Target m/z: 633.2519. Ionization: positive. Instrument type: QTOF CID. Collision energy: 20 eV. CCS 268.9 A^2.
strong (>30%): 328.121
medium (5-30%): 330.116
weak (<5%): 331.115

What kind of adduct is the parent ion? [2M+Na]+. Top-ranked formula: C14H19N5OS.
